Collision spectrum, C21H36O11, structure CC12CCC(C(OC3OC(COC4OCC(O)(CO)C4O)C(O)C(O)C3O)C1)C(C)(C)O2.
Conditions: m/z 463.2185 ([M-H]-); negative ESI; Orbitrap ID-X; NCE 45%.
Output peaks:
strong (above 30% of base peak): 59.0135 [C2H3O2-], 71.0136 [C3H3O2-], 73.0291 [C3H5O2-], 89.0242 [C3H5O3-], 101.0242 [C4H5O3-], 113.0242 [C5H5O3-] | medium (5-30%): 44.9979 [CHO2-], 85.0292 [C4H5O2-], 161.0453 [C6H9O5-]
